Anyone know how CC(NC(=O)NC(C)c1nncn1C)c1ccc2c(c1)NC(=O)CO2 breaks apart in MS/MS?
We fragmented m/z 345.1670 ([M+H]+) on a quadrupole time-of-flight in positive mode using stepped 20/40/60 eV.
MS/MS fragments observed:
abundant, 30-100%: 84.056 127.098 170.104 176.071
less abundant, 5-30%: 91.055 110.072 119.050 120.081 148.076 153.078
low abundance, 0-5%: 103.055 106.066 131.050 345.168
CCS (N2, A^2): 172.3
